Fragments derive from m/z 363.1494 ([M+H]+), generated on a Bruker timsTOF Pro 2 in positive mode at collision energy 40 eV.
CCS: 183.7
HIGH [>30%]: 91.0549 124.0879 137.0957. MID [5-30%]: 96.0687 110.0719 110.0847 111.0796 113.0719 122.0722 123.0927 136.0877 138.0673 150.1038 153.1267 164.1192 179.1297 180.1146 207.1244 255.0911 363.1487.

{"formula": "C17H22N4O3S", "smiles": "Cc1cc(N2CCCC(NS(=O)(=O)Cc3ccccc3)C2=O)n(C)n1"}
